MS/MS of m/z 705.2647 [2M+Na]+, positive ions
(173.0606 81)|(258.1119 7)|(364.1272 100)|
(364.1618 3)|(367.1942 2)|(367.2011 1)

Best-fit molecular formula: C18H19N3O4. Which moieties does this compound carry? amide, benzene ring, morpholine, furan. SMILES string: CCc1ccc2occ(C(=O)N3CCOCC3c3noc(C)n3)c2c1. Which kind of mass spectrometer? Bruker timsTOF Pro 2. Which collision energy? 60 eV. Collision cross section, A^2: 258.0.
